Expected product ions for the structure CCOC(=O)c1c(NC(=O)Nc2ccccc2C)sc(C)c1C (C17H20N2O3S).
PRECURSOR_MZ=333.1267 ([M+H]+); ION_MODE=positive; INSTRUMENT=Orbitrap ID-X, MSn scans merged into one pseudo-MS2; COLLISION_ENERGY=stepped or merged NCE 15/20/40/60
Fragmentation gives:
55.0542 5
58.9949 14
59.9902 6
65.0385 34
66.0463 4
82.0650 5
92.0494 13 C6H6N+
93.0572 15 C6H7N+
99.0262 20
108.0807 5 C7H10N+
126.0371 35 C6H8NS+
154.0320 100 C7H8NOS+
180.0114 20 C8H6NO2S+
200.0739 14 C9H14NO2S+
226.0533 8 C10H12NO3S+
287.0850 47 C15H15N2O2S+
